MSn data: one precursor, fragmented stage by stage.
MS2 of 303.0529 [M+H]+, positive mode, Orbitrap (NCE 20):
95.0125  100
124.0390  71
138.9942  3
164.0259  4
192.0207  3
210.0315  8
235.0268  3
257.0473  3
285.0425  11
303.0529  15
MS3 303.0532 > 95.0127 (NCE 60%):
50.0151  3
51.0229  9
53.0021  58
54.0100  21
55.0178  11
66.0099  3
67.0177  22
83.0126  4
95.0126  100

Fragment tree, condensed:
C15H12ClN2O3+ -(C10H9ClN2O)-> C5H3O2+
FORMULA: C15H11ClN2O3
SMILES: o1nc(CNC(=O)c2ccco2)cc1-c1ccc(Cl)cc1
